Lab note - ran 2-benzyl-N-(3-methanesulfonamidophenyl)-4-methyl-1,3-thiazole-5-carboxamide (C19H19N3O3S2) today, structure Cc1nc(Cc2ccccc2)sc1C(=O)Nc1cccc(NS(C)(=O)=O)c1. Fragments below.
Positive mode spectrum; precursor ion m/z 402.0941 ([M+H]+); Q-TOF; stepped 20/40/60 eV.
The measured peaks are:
402.0948:98 323.1087:7 216.0486:100 190.0623:6 188.0536:34 91.0544:25
